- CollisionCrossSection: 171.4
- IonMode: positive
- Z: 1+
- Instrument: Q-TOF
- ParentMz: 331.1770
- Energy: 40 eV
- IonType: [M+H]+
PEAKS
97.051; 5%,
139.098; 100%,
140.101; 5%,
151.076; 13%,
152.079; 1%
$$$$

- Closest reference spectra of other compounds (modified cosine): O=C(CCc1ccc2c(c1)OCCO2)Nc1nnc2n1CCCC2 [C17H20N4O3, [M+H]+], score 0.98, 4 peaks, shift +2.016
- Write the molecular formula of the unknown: C17H22N4O3
- Best-matching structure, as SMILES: C(Cc1ccc(OC)c(OC)c1)C(=O)Nc1nnc2n1CCCC2
